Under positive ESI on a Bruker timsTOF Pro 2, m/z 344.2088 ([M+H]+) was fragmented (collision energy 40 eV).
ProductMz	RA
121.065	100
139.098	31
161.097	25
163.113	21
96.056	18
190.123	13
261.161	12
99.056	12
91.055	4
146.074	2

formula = C18H25N5O2
smiles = COc1ccc(C2CCCN2C(=O)CN(C)Cc2nncn2C)cc1
